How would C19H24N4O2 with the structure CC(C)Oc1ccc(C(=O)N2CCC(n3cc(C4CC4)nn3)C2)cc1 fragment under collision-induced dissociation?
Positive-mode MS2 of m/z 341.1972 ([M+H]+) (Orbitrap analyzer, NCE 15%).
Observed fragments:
121.028:12[C7H5O2+] 163.075:100[C10H11O2+] 232.134:6[C14H18NO2+] 313.192:7 341.197:15[C19H25N4O2+]
